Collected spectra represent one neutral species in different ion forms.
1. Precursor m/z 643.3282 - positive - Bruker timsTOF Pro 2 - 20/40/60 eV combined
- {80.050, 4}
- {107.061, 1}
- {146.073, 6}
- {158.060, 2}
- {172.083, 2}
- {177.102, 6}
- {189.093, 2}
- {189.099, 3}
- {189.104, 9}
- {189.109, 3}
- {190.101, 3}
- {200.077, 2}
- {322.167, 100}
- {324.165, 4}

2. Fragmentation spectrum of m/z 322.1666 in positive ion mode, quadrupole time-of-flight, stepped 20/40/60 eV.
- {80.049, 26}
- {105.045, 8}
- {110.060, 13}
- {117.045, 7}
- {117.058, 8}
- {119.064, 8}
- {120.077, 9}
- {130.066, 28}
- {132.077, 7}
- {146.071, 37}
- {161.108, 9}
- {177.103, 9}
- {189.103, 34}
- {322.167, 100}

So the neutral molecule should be 321.1605 from 643.3282 as [2M+H]+; 321.1593 from 322.1666 as [M+H]+.
1. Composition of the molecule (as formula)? C18H19N5O
2. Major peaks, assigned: from the [2M+H]+ precursor, 322.167 C18H20N5O+, 177.102 C10H13N2O+, 146.073 C8H8N3+, 80.050 C5H6N+
3. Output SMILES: Cc1ccnc(NCC2CC(=O)N(C)C2c2ccncc2)c1C#N
